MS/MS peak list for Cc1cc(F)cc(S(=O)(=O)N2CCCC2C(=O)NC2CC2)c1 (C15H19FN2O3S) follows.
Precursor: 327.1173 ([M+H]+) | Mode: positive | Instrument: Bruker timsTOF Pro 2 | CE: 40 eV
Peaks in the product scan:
big peaks (> 30 %):
109.045
mid-size peaks (5–30 %):
173.005,173.009,242.066
small peaks (≤ 5 %):
83.030,137.052
